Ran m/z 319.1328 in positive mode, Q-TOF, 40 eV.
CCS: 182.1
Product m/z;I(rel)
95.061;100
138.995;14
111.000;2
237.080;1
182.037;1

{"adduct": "[M+H]+", "formula": "C16H19ClN4O", "smiles": "Cn1nccc1CN1CCN(C(=O)c2ccc(Cl)cc2)CC1"}
